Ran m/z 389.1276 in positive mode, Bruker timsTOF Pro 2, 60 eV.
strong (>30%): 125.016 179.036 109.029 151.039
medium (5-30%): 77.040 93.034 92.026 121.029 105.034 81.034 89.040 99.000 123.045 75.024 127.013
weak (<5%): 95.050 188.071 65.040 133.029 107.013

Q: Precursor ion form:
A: [M+H]+
Q: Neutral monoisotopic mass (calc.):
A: 388.1190
Q: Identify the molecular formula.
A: C20H21ClN2O4
Q: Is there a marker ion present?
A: 125.016 = chlorobenzyl, 105.034 = benzoyl, 77.040 = phenyl
Q: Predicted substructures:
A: carboxylic acid, amide, tertiary amine, benzene ring, piperazine, aryl chloride
Q: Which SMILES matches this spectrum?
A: O=C(O)COc1cccc(C(=O)N2CCN(Cc3ccccc3Cl)CC2)c1
